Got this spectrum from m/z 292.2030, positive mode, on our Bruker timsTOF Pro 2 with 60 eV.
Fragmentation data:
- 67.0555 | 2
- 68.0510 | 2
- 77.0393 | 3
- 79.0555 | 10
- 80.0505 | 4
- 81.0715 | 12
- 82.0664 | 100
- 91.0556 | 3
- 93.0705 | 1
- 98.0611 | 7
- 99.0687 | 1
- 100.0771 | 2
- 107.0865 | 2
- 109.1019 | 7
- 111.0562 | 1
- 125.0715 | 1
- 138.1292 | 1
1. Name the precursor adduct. [M+H]+
2. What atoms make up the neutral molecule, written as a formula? C16H25N3O2
3. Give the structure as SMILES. Cn1cc(OC2CN(CCC3=CCCCC3)CC2O)cn1
